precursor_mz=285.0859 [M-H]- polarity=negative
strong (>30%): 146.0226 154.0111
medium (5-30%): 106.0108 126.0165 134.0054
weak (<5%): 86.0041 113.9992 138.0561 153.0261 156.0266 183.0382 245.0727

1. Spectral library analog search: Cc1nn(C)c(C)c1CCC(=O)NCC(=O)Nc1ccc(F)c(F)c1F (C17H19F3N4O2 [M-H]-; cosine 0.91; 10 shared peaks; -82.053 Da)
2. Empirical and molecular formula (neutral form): C13H13F3N2O2
3. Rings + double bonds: 7
4. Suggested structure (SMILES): N(C(=O)CNC(=O)C1CC1C)c1ccc(F)c(F)c1F
5. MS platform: Bruker timsTOF Pro 2
6. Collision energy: 40 eV
7. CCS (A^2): 164.1
